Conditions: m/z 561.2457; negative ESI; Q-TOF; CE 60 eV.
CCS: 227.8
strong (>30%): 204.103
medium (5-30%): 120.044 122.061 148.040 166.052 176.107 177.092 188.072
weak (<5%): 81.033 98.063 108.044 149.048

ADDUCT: [2M-H]-
FORMULA: C14H19NO5
SMILES: COC(C)(C)CC(=O)N1CCc2occc2C1C(=O)O
